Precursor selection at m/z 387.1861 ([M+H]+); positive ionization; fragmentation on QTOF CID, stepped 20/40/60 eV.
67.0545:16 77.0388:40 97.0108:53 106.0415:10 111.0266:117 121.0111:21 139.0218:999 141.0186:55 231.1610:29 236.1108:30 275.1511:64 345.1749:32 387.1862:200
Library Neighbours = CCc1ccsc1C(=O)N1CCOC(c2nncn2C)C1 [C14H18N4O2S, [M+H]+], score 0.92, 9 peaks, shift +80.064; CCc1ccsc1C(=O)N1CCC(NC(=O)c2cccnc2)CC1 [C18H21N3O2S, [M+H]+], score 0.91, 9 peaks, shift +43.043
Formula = C20H26N4O2S
Fragments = 275.1511 C14H19N4O2+, 139.0218 C7H7OS+, 111.0266 C6H7S+
Groups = amide; thiophene; pyrimidine
Smiles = CCc1ccsc1C(=O)N1CCCC(N(Cc2cncnc2)C(C)=O)CC1
